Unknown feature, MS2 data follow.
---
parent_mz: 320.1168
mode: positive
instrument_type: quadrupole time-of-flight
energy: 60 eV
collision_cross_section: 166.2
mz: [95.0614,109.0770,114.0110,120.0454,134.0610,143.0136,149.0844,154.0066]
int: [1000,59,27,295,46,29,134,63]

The [M+H]+ assignment implies a neutral mass of 320.1168 - 1.0073 = 319.1095 Da.
Mass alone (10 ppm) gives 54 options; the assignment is C16H18ClN3O2, error +2.4 ppm, RDBE 9.
Sub-formulas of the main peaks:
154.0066 C7H5ClNO+, loss of C9H14N2O
134.0610 C8H8NO+, loss of C8H11ClN2O
120.0454 C7H6NO+, loss of C9H13ClN2O
109.0770 C6H9N2+, loss of C10H10ClNO2
95.0614 C5H7N2+, loss of C11H12ClNO2
For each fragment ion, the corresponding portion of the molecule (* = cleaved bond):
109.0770 *CCc1cnn(C)c1
95.0614 *Cc1cnn(C)c1
What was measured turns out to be CC1CN(C(=O)CCc2cnn(C)c2)c2cccc(Cl)c2O1, i.e. C16H18ClN3O2.
